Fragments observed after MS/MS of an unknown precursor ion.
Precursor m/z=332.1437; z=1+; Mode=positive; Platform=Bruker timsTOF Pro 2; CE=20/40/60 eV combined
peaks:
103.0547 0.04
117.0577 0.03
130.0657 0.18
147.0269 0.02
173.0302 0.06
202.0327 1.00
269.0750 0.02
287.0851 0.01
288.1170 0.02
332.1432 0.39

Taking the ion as [M+H]+, the neutral mass is 332.1437 - 1.0073 = 331.1364 Da.
Of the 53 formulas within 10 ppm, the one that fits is C17H21N3O2S (+2.9 ppm, RDBE 9).
Fragment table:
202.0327 C11H8NOS+, loss of C6H14N2O
173.0302 C10H7NS+, loss of C7H15N2O2
Which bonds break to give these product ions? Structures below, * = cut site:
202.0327 *C(=O)c1ccc(-c2ccncc2C)s1
173.0302 *c1ccc(-c2ccncc2C)s1
Annotated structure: (3S,4S)-4-(dimethylamino)-1-[5-(3-methylpyridin-4-yl)thiophene-2-carbonyl]pyrrolidin-3-ol (C17H21N3O2S), Cc1cnccc1-c1ccc(C(=O)N2CC(O)C(N(C)C)C2)s1
